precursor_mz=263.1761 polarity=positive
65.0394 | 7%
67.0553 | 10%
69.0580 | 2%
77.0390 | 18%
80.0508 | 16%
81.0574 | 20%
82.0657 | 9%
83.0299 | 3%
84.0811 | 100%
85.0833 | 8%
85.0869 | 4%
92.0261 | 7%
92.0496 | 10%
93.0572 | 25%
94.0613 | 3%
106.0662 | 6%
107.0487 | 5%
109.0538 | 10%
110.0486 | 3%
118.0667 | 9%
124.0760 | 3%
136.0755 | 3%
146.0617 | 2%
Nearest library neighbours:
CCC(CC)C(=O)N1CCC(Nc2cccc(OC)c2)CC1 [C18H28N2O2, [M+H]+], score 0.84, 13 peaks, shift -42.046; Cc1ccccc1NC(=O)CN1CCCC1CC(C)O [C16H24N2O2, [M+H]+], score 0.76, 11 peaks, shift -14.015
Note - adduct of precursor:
[M+H]+
Which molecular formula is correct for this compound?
C15H22N2O2
Which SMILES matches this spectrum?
CCC(=O)N1CCC(Nc2cccc(OC)c2)CC1
Instrument:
Bruker timsTOF Pro 2
Collision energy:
60 eV
CCS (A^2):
161.9
